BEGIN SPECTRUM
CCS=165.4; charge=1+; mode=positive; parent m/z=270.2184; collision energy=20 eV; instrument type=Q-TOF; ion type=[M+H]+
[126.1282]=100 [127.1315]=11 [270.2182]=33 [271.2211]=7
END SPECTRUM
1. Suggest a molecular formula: C14H27N3O2
2. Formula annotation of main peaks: 126.1282 C8H16N+
3. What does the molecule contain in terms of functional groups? amide; tertiary amine; piperidine
4. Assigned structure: CCC1CCCN(CC(=O)N(CC)CC(=O)NC)C1
